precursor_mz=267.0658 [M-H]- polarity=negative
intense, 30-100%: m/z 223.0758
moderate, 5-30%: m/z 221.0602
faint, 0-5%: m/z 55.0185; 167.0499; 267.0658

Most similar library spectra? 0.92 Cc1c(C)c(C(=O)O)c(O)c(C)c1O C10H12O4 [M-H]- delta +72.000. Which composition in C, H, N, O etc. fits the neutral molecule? C16H12O4. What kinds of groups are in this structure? carboxylic acid, ketone, benzene ring, furan. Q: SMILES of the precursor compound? O=C(O)CCC(=O)c1ccc2oc3ccccc3c2c1. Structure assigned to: Furobufen. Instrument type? Orbitrap ID-X. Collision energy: NCE 20.
